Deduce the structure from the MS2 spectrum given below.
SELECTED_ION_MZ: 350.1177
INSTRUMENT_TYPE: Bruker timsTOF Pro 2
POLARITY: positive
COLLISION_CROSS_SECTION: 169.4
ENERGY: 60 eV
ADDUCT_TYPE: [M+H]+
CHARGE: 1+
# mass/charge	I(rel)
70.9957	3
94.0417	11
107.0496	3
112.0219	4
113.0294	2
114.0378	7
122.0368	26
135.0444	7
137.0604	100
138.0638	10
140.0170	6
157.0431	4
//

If [M+H]+ is correct, the neutral compound is 350.1177 - 1.0073 = 349.1104 Da.
Of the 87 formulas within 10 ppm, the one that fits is C16H19N3O4S (+2.3 ppm, RDBE 9).
Subformula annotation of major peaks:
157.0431 C6H9N2OS+, loss of C10H11NO3
140.0170 C6H6NOS+, loss of C10H14N2O3
137.0604 C8H9O2+, loss of C8H11N3O2S
135.0444 C8H7O2+, loss of C8H13N3O2S
114.0378 C5H8NS+, loss of C11H12N2O4
112.0219 C5H6NS+, loss of C11H14N2O4
Cleavage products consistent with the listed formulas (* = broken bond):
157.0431 *NC(=O)c1sc(C)nc1C
140.0170 *C(=O)c1sc(C)nc1C
114.0378 *c1sc(C)nc1C
112.0219 *c1sc(C)nc1C
Verdict: COc1cc(CNC(=O)c2sc(C)nc2C)ccc1OCC(N)=O (formula C16H19N3O4S).
